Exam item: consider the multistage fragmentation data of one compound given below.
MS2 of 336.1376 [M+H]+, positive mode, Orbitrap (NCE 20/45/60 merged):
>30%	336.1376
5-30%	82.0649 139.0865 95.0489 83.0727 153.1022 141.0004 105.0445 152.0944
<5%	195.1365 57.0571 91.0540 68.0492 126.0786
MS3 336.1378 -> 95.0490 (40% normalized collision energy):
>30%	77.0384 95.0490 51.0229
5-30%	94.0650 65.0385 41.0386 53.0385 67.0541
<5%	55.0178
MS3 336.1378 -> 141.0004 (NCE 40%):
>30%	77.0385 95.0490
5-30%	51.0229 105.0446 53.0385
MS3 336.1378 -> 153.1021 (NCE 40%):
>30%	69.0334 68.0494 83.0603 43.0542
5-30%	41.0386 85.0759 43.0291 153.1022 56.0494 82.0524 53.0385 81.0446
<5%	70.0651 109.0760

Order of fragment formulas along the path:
C16H22N3O3S+ -(C10H17N3O)-> C6H5O2S+
C16H22N3O3S+ -(C8H9NO2S)-> C8H13N2O+
1. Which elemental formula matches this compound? C16H21N3O3S
2. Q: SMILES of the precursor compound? c1cccc(S(=O)(=O)N2CCC(c3nnc(C(C)C)o3)CC2)c1
